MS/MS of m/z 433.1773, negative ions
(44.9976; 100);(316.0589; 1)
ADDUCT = [M+HCOO]-
CANDIDATE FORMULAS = C15H26FN6O3P (+0.8 ppm), C24H24N2O3 (+1.0 ppm), C16H25F5N2O3 (+1.5 ppm); 47 CHNOPSFCl formulas within 5 ppm
FORMULA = C24H24N2O3
SMILES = Cc1ccc(OCC(O)Cn2c(COc3ccccc3)nc3ccccc32)cc1
INSTRUMENT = Orbitrap ID-X
COLLISION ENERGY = 20% (normalized)
